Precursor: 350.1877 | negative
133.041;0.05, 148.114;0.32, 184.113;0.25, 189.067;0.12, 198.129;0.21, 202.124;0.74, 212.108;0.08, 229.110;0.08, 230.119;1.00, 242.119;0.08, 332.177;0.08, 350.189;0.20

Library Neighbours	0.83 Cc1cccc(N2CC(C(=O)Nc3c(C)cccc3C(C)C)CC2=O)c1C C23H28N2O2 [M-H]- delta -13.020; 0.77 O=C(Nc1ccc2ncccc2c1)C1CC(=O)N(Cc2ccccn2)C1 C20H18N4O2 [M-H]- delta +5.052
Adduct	[M-H]-
Formula	C21H25N3O2
Groups	amide; lactam; benzene ring; pyridine
Smiles	Cc1cccc(C(C)C)c1NC(=O)C1CC(=O)N(Cc2ccccn2)C1
Instrument	Bruker timsTOF Pro 2
Collision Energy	40 eV
Ccs	187.0
